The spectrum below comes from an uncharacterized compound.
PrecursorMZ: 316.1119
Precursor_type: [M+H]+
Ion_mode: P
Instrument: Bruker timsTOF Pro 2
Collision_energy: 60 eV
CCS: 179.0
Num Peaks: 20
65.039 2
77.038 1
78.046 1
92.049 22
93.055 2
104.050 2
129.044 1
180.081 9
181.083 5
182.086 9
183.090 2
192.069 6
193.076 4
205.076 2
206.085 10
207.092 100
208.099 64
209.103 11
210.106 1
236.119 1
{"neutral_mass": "315.1041", "precursor_ion": "C16H18N3O2S+", "fragments": "208.099 C14H12N2+; 207.092 C14H11N2+; 206.085 C14H10N2+", "formula": "C16H17N3O2S", "rdbe": "10", "groups": "sulfonamide, benzene ring, pyridine, imidazole", "smiles": "c1(-c2cn3ccc(C)cc3n2)ccc(S(=O)(=O)N(C)C)cc1", "name": "N,N-dimethyl-4-{7-methylimidazo[1,2-a]pyridin-2-yl}benzene-1-sulfonamide"}
